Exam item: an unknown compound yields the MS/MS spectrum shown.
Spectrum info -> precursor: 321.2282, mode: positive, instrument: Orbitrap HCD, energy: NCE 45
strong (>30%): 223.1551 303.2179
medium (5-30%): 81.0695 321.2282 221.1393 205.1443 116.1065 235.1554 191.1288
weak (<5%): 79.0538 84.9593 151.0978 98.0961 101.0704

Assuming [M+H]+, subtracting the adduct gives 321.2282 - 1.0073 = 320.2209 Da for the neutral.
Of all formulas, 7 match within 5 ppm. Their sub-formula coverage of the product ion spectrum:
C17H36OS2 +0.5 ppm, 76%
C17H28N4O2 -0.9 ppm, 98%
C10H25FN10O +3.9 ppm, 67%
Since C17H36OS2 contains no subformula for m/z 205.1443, and C17H28N4O2 yields C11H17N4+, the latter is preferred.
Fragment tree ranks C17H28N4O2 first (-0.9 ppm, RDBE 6).
Assigned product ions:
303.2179 C17H27N4O+, loss of water (H2O)
235.1554 C12H19N4O+, loss of C5H10O
223.1551 C11H19N4O+, loss of C6H10O
221.1393 C11H17N4O+, loss of C6H12O
205.1443 C11H17N4+, loss of C6H12O2
116.1065 C6H14NO+, loss of C11H15N3O
81.0695 C6H9+, loss of C11H20N4O2
Solution: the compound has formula C17H28N4O2 and SMILES CN(CC1(O)CCCC1)c1cc(N2CCCC(CO)C2)ncn1.
